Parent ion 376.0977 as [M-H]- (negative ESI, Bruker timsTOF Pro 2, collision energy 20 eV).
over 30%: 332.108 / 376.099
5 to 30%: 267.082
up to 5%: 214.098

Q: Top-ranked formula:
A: C17H19N3O5S
Q: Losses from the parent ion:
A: CO2 (carbon dioxide) to 332.108
Q: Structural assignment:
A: Cc1c(C(=O)O)cnn1-c1ccc(C(=O)N(C)C2CCS(=O)(=O)C2)cc1
